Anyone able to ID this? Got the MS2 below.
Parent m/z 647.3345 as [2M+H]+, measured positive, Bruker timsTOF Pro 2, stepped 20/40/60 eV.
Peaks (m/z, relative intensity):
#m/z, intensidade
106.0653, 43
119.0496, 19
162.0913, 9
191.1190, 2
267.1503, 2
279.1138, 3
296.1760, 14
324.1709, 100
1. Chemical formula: C19H21N3O2
2. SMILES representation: CN(C)C(=O)c1cccc(CN2CC(=O)Nc3ccccc3C2)c1
